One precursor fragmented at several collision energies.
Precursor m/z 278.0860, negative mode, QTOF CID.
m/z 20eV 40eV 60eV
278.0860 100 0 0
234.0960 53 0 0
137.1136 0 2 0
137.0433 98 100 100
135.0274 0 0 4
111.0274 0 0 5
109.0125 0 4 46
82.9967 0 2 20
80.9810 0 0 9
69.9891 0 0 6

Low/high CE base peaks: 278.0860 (C14H16NO3S-) / 137.0433 (C8H9S-).
{"adduct": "[M-H]-", "fragments": "234.0960 C13H16NOS-; 137.0433 C8H9S-; 109.0125 C6H5S-; 82.9967 C4H3S-", "formula": "C14H17NO3S", "smiles": "O=C(O)C1CCN(C(=O)c2cc3c(s2)CCCC3)C1"}
